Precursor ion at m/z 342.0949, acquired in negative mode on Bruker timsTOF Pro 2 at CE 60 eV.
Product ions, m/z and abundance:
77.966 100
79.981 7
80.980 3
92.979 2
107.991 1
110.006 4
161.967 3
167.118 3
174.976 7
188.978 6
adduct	[M-H]-
candidate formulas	C14H21N3O3S2 (-0.7 ppm), C12H15F2N7OS (-1.5 ppm), C16H16F3NO4 (-2.8 ppm); 72 CHNOPSFCl formulas within 10 ppm
formula	C14H21N3O3S2
precursor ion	C14H20N3O3S2-
fragments	188.978 C5H5N2O2S2-; 174.976 C5H5NO2S2-; 161.967 C4H4NO2S2-; 110.006 C5H4NS-; 79.981 H2NO2S-; 77.966 NO2S-
rdbe	6
smiles	C1CCN(C(C(=O)NCc2ccc(S(N)(=O)=O)s2)C2CC2)C1
